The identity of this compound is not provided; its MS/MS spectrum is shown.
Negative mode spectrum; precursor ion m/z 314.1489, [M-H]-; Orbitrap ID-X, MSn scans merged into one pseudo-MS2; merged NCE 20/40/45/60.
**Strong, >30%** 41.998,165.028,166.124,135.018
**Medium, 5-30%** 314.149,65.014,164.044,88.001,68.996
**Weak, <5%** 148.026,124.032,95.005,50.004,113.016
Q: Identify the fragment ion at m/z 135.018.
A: C4H2F3N2-
Q: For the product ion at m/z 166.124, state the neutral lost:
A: C5H3F3N2
Q: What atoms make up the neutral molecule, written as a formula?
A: C15H20F3N3O
Q: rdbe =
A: 6
Q: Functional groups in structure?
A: amide, imidazole, trifluoromethyl
Q: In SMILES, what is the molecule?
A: O=C(NCc1ncc(C(F)(F)F)[nH]1)C1CC1C1CCCCC1
